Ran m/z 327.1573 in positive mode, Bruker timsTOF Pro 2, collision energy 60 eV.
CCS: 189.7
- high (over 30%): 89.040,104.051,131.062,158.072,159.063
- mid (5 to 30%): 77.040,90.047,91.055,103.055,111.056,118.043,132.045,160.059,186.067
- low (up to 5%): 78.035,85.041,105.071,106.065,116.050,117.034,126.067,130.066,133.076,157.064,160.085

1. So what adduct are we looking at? [M+H]+
2. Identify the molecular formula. C16H18N6O2
3. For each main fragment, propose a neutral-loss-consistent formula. 186.067 C10H8N3O+, 158.072 C9H8N3+, 132.045 C8H6NO+, 104.051 C7H6N+, 89.040 C7H5+
4. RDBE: 11
5. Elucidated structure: Cc1cc(-n2cncn2)ccc1C(=O)N1CCN2C(=O)NCC2C1
6. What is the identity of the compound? 7-[2-methyl-4-(1H-1,2,4-triazol-1-yl)benzoyl]-octahydroimidazo[1,5-a]pyrazin-3-one
